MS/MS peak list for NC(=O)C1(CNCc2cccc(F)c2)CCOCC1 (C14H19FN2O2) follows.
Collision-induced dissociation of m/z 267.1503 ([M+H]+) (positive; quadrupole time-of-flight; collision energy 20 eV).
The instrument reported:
High, > 30 %: m/z 138.0720 [C8H9FN+],267.1515 [C14H20FN2O2+]
Mid, 5–30 %: m/z 109.0457 [C7H6F+],250.1249 [C14H17FNO2+]
Low, ≤ 5 %: m/z 130.0873 [C6H12NO2+]
Ion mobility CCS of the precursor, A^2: 161.3
